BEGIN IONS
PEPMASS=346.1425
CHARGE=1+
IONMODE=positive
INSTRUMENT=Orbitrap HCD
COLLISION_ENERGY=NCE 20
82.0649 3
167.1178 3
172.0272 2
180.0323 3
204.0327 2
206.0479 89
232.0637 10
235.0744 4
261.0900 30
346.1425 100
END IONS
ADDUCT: [M+H]+
FORMULA: C17H20ClN5O
SMILES: O=C(CN1CCN(c2ccc3cc(Cl)cnc3n2)CC1)NC1CC1
NAME: 2-[4-(6-chloro-1,8-naphthyridin-2-yl)piperazin-1-yl]-N-cyclopropylacetamide
